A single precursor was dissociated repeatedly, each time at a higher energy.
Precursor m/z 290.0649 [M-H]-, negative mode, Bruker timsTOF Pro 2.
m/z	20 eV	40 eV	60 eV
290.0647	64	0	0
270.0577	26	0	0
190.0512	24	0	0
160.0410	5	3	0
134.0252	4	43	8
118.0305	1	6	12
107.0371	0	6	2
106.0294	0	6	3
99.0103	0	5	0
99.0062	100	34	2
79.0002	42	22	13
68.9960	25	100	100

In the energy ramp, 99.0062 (C2H2F3O-) starts as the base peak and 68.9960 (CF3-) ends as it.
Formula	C12H12F3NO4
Smiles	O=C(CCOCC(F)(F)F)Nc1ccc2c(c1)OCO2
